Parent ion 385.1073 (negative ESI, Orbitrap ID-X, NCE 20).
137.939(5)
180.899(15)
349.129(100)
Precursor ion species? [M+Cl]-
Best-fit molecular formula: C19H18N4O3
Molecular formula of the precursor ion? C19H18ClN4O3-
Neutral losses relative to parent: ClH (hydrogen chloride) to 349.129
Name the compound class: Organoheterocyclic compounds > Diazines > Pyrimidines and pyrimidine derivatives
Identify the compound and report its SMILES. COc1cccc(-c2cc(NCc3ccc4c(c3)OCO4)nc(N)n2)c1
